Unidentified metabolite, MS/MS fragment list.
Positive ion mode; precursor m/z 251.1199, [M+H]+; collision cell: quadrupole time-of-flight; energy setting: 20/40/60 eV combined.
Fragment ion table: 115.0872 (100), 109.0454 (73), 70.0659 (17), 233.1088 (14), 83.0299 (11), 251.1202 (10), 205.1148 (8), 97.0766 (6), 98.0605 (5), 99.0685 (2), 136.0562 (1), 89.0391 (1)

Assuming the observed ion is [M+H]+, M is 251.1199 - 1.0073 = 250.1126 Da.
With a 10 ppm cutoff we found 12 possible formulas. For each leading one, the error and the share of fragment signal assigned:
C10H16F2N2O3 -1.1 ppm, 52%
C13H15FN2O2 +3.5 ppm, 87%
C13H18N2OS -5.4 ppm, 48%
C16H14N2O +8.0 ppm, 54%
C6H12F2N8O +9.6 ppm, 84%
The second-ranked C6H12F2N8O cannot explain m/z 205.1148, whereas C13H15FN2O2 assigns it as C12H14FN2+.
The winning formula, C13H15FN2O2, shows a +3.5 ppm deviation and RDBE 7.
Taking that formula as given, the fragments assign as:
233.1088 C13H14FN2O+, loss of water (H2O)
205.1148 C12H14FN2+, loss of CH2O2
115.0872 C5H11N2O+, loss of C8H5FO
109.0454 C7H6F+, loss of C6H10N2O2; fluorobenzyl
70.0659 C4H8N+, loss of C9H8FNO2
Substructure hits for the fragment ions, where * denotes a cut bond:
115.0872 *NC1CCCNC1=O
109.0454 *Cc1cccc(F)c1
Annotation: O=C(Cc1cccc(F)c1)NC1CCCNC1=O, C13H15FN2O2
